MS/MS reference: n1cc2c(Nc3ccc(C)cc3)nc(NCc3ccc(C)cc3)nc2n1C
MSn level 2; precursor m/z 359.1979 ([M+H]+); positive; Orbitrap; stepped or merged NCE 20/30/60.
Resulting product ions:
# big peaks (30-100%)
359.1974, 105.0693
# mid-size peaks (5-30%)
79.0538
# small peaks (0-5%)
267.1347, 255.1346, 238.1082, 103.0537
